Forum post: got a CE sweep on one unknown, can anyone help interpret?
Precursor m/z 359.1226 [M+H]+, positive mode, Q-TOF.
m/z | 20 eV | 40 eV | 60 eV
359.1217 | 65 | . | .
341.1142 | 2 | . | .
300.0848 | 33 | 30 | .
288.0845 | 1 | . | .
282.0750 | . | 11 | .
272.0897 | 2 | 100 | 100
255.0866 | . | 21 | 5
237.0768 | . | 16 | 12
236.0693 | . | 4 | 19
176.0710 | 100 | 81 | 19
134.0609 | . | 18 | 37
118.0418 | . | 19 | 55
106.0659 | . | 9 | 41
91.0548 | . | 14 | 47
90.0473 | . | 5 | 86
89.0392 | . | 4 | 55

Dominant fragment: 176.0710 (C10H10NO2+) at low energy, 272.0897 (C13H13F3NO2+) at high energy.
1. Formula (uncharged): C16H17F3N2O4
2. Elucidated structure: CC(=O)NCc1ccc(C(=O)N2CC(C(=O)O)C(C(F)(F)F)C2)cc1
